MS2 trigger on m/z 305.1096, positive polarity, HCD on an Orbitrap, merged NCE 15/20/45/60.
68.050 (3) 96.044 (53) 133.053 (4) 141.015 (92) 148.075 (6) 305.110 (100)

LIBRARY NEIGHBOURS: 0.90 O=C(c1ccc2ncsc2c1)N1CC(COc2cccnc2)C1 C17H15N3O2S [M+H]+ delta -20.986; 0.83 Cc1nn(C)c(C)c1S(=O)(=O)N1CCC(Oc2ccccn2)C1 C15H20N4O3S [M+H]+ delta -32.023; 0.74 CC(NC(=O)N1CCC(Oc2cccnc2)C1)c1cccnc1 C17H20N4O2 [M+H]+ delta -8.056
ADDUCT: [M+H]+
FORMULA: C16H14F2N2O2
SMILES: O=C(c1c(F)cccc1F)N1CC(COc2cccnc2)C1
